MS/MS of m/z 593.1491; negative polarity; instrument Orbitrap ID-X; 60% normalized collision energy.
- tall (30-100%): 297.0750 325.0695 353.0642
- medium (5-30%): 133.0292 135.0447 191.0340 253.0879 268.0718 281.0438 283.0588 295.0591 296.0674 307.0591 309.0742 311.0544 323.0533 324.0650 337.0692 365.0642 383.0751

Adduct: [M-H]-
Neutral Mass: 594.1585
Precursor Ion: C27H29O15-
Fragments: 353.0642 C19H13O7-; 325.0695 C18H13O6-; 297.0750 C17H13O5-
Formula: C27H30O15
Rdbe: 13
Class: Isoflavonoid C-glycosides
Np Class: Shikimates and Phenylpropanoids; Isoflavonoids
Groups: phenol; alcohol; benzene ring
Name: Paniculatin
Smiles: O=c1c(-c2ccc(O)cc2)coc2c(C3OC(CO)C(O)C(O)C3O)c(O)c(C3OC(CO)C(O)C(O)C3O)c(O)c12
Main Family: Rutaceae
